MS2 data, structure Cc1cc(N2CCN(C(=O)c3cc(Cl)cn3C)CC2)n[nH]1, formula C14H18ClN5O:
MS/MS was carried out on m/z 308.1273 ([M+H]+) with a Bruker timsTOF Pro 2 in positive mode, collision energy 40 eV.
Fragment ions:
m/z 78.035 (I 5) [C5H4N+]
m/z 87.001 (I 5)
m/z 114.011 (I 12) [C5H5ClN+]
m/z 124.087 (I 3) [C6H10N3+]
m/z 142.006 (I 100) [C6H5ClNO+]
m/z 193.109 (I 2)
CCS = 172.1
